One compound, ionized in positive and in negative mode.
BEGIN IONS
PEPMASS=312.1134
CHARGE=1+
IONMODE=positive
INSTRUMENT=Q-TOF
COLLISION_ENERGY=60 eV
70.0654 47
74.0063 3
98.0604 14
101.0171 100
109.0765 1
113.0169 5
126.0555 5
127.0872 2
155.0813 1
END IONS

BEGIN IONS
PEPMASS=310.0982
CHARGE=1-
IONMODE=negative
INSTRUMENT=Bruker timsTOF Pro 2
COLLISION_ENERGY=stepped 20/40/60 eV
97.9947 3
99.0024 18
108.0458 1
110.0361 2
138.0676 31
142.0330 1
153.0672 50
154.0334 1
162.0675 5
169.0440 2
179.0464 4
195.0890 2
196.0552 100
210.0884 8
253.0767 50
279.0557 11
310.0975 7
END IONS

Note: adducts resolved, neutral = 311.1061 from 312.1134 as [M+H]+, 311.1055 from 310.0982 as [M-H]-.
Candidate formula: C12H17N5O3S. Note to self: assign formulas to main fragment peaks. from the [M-H]- precursor, 253.0767 C10H13N4O2S-, 196.0552 C8H10N3OS-, 153.0672 C7H9N2O2-, 138.0676 C6H8N3O-, 99.0024 C3H3N2S-. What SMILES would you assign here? CNC(=O)NCC(=O)N1CCCC1C(=O)Nc1nccs1.
